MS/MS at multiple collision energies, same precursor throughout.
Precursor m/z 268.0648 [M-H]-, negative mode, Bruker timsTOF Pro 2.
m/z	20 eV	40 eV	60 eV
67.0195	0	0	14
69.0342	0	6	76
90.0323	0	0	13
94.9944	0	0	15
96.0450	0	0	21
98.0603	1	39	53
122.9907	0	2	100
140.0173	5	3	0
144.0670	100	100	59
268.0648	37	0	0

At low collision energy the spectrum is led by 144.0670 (C6H10NO3-); at high energy, 122.9907 (C6H3OS-) takes over.
FRAGMENTS	144.0670 C6H10NO3-, 122.9907 C6H3OS-, 98.0603 C5H8NO-, 96.0450 C5H6NO-, 94.9944 C5H3S-, 90.0323 C3H6O3-, 69.0342 C4H5O-, 67.0195 C4H3O-
FORMULA	C12H15NO4S
SMILES	O=C(Cc1ccsc1)N1CCC(O)(C(=O)O)CC1
